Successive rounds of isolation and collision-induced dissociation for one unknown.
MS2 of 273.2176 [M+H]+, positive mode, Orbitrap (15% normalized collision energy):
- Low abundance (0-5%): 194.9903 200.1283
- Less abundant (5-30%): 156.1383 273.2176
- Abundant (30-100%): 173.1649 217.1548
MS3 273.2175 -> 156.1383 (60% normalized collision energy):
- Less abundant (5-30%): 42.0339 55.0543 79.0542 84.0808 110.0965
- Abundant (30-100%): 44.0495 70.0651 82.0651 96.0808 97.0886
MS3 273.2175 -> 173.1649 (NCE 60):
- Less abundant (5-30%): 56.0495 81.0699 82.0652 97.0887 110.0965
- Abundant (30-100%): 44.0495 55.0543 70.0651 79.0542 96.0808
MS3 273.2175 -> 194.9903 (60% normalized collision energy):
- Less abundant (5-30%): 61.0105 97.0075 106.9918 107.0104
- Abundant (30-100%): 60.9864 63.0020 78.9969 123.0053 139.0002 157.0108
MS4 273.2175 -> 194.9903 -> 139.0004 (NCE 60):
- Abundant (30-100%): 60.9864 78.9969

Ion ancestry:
C14H29N2O3+ -(C5H11NO2)-> C9H18NO+
C14H29N2O3+ -(C5H8O2)-> C9H21N2O+
FORMULA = C14H28N2O3
SMILES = CN(C(=O)OC(C)(C)C)C(CN)CC1CCCOC1
